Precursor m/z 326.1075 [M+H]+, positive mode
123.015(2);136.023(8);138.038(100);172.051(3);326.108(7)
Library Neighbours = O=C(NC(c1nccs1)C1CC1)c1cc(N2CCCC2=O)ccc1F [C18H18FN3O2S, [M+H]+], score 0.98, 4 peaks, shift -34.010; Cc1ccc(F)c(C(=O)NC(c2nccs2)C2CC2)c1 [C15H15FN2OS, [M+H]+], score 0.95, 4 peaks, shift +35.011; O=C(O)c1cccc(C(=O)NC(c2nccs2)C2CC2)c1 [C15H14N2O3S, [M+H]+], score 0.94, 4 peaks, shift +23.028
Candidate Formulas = C16H21ClNO2P (+1.2 ppm), C16H15N5OS (+1.5 ppm), C13H13F2N5O3 (+4.9 ppm), C10H15ClF3N7 (-8.4 ppm); 59 CHNOPSFCl formulas within 10 ppm
Formula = C16H15N5OS
Fragments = 138.038 C7H8NS+, 136.023 C7H6NS+
Groups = amide; benzene ring; thiazole
Smiles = O=C(NC(c1nccs1)C1CC1)c1cccc(-n2cncn2)c1
Name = N-[cyclopropyl(1,3-thiazol-2-yl)methyl]-3-(1H-1,2,4-triazol-1-yl)benzamide
Instrument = Bruker timsTOF Pro 2
Collision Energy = 20 eV
Ccs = 180.2
